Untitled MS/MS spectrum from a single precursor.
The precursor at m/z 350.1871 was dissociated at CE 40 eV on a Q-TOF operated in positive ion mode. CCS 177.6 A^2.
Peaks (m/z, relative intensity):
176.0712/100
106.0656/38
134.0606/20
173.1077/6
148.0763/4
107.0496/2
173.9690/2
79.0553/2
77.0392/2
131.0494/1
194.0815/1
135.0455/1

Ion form [M+H]+; neutral M computed as 350.1871 - 1.0073 = 349.1798.
At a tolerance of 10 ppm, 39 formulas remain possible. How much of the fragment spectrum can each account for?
C18H24FN3O3 -1.0 ppm, 99%
C21H23N3O2 +2.3 ppm, 96%
C18H27N3O2S -7.4 ppm, 96%
Tied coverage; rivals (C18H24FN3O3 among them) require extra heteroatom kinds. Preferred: C21H23N3O2, +2.3 ppm, RDBE 12.
Fragment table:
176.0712 C10H10NO2+, loss of C11H14N2
173.1077 C11H13N2+, loss of C10H11NO2
148.0763 C9H10NO+, loss of C12H14N2O
134.0606 C8H8NO+, loss of C13H16N2O
106.0656 C7H8N+, loss of C14H16N2O2
Matched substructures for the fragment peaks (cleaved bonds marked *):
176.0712 *C(=O)c1cccc(CNC(C)=O)c1
173.1077 *N1CCN(C2CC2)c2ccccc21
148.0763 *c1cccc(CNC(C)=O)c1
106.0656 *NCc1cccc(*)c1
We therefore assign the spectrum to CC(=O)NCc1cccc(C(=O)N2CCN(C3CC3)c3ccccc32)c1, a compound of formula C21H23N3O2.
